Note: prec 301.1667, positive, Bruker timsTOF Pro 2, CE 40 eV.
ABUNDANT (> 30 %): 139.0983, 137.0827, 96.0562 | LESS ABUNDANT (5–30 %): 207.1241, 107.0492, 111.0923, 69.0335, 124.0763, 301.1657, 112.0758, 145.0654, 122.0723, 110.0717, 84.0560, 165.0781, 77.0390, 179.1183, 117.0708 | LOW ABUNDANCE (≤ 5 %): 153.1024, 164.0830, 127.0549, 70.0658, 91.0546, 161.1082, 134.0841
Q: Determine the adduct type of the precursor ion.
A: [M+H]+
Q: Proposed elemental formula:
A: C16H20N4O2
Q: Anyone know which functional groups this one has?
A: amide; benzene ring
Q: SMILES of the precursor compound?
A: Cc1nnc2n1CCN(C(=O)CCCOc1ccccc1)C2
